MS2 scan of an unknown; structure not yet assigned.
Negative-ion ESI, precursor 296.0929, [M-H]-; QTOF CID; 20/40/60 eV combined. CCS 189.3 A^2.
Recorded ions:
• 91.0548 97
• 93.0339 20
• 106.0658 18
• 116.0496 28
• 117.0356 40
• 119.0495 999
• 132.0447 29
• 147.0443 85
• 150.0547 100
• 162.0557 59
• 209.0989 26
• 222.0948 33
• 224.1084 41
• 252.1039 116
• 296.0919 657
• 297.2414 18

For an [M-H]- ion, the uncharged species has mass 296.0929 + 1.0073 = 297.1002 Da.
We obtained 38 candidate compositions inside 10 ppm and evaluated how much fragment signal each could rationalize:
C17H15NO4 +0.2 ppm, 99%
C14H16FNO5 -3.6 ppm, 99%
C11H16N5O3P +3.7 ppm, 99%
C10H12FN7O3 +5.4 ppm, 97%
Result: C17H15NO4 (+0.2 ppm, RDBE 11). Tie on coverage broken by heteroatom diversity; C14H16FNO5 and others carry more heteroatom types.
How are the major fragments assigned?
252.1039 C16H14NO2-, loss of carbon dioxide (CO2)
224.1084 C15H14NO-, loss of C2O3
162.0557 C9H8NO2-, loss of C8H6O2
150.0547 C8H8NO2-, loss of C9H6O2
147.0443 C9H7O2-, loss of C8H7NO2
119.0495 C8H7O-, loss of C9H7NO3
91.0548 C7H7-, loss of C10H7NO4
These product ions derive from O=C(O)c1cccc(CNC(=O)C2COc3ccccc32)c1, molecular formula C17H15NO4.
